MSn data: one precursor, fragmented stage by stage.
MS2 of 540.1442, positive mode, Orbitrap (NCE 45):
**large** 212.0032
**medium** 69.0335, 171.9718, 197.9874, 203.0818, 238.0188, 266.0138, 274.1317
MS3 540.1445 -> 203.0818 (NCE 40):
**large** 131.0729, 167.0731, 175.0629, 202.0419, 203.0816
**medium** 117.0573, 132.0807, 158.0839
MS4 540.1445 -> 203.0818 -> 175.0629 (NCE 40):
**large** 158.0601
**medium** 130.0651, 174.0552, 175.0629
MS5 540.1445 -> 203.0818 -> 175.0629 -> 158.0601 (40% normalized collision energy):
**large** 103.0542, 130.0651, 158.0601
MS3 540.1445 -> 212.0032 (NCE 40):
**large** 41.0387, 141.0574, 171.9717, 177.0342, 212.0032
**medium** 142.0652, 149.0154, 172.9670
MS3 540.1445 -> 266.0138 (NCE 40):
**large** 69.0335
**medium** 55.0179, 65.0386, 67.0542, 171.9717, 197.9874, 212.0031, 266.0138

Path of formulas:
C28H28Cl2N3O4+ -(C17H17Cl2NO2)-> C11H11N2O2+ -(CH2N)-> C10H9NO2+ -(HO)-> C10H8NO+
C28H28Cl2N3O4+ -(C18H20N2O4)-> C10H8Cl2N+
C28H28Cl2N3O4+ -(C15H18N2O3)-> C13H10Cl2NO+
Which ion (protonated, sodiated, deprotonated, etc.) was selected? [M+H]+
Deduce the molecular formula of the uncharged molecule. C28H27Cl2N3O4
Annotated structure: Cn1cc(C(=O)O)c2ccc(N3CCC(OCc4c(-c5c(Cl)cccc5Cl)noc4C4CC4)CC3)cc21
